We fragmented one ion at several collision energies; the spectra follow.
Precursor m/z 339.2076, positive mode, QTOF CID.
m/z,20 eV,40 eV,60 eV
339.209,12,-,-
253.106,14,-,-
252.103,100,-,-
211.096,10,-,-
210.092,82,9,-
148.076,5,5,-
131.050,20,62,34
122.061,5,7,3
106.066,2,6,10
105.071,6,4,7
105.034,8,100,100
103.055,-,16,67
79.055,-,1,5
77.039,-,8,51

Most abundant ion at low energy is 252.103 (C16H14NO2+); at high energy it is 105.034 (C7H5O+).
Q: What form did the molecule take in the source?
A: [M+H]+
Q: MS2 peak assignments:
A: 252.103 C16H14NO2+, 210.092 C14H12NO+, 131.050 C9H7O+, 105.034 C7H5O+, 103.055 C8H7+, 77.039 C6H5+
Q: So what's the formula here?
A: C21H26N2O2
Q: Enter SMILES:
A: CCC(C)(C)NC(=O)CC(NC(=O)c1ccccc1)c1ccccc1
